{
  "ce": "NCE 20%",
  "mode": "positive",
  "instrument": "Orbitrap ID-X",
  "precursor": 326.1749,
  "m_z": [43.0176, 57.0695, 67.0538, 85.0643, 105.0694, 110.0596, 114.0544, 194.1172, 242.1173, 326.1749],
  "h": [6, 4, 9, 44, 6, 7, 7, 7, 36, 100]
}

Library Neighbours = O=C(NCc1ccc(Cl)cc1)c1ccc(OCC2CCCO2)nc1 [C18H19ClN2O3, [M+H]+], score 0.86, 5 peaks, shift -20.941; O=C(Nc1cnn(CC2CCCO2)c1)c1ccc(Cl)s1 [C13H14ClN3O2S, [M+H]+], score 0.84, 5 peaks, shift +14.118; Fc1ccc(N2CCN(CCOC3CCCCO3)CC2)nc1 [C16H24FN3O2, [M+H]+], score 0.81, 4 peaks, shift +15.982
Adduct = [M+H]+
Formula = C20H23NO3
Fragments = 242.1173 C15H16NO2+; 85.0643 C5H9O+; 67.0538 C5H7+
Diagnostic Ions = 57.0695 = butyl cation
Rdbe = 10
Groups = amide; benzene ring
Smiles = O=C(CCc1ccccc1)Nc1ccc(OCC2CCCO2)cc1
